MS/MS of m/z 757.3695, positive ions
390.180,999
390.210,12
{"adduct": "[2M+Na]+", "formula": "C21H25N3O3", "precursor_ion": "C42H50N6NaO6+", "fragments": "390.180 C21H25N3NaO3+", "rdbe": "11", "instrument": "Bruker timsTOF Pro 2", "collision_energy": "20 eV", "ccs": "275.9"}
